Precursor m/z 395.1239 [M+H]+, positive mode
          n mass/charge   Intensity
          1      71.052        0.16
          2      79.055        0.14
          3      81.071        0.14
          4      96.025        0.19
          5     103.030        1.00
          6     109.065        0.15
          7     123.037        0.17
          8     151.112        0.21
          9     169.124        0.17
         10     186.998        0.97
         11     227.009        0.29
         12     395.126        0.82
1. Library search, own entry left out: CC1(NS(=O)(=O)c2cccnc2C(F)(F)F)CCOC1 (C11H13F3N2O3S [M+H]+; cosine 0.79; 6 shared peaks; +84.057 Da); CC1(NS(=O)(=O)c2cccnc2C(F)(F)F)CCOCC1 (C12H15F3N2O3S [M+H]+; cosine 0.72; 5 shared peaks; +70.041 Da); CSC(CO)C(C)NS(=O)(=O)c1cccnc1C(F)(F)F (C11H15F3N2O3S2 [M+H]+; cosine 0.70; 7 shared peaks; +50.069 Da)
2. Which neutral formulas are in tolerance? C16H21F3N2O4S (-2.0 ppm), C15H19FN8S2 (+2.1 ppm), C13H23Cl2F3N4O2 (+4.1 ppm); 180 CHNOPSFCl formulas within 10 ppm
3. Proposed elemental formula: C16H21F3N2O4S
4. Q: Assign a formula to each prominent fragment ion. 227.009 C6H6F3N2O2S+; 186.998 C6H4FN2O2S+; 151.112 C10H15O+
5. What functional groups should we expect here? alcohol, sulfonamide, pyridine, trifluoromethyl
6. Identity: N-{[1-(hydroxymethyl)cyclobutyl](oxolan-2-yl)methyl}-2-(trifluoromethyl)pyridine-3-sulfonamide
7. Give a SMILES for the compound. FC(F)(F)c1ncccc1S(=O)(=O)NC(C1CCCO1)C1(CO)CCC1
8. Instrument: Bruker timsTOF Pro 2
9. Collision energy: 20/40/60 eV combined
10. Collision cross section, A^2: 266.4
